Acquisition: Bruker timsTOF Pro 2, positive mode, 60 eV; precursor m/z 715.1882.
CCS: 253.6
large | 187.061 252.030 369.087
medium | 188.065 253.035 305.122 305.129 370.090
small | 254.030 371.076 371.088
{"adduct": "[2M+Na]+", "formula": "C17H18N2O4S", "precursor_ion": "C34H36N4NaO8S2+", "groups": "amide; methoxy; aniline nitrogen; sulfonamide; benzene ring", "smiles": "COc1cc(S(=O)(=O)N2CCc3ccccc32)ccc1NC(C)=O", "name": "N-[4-(2,3-dihydro-1H-indole-1-sulfonyl)-2-methoxyphenyl]acetamide"}
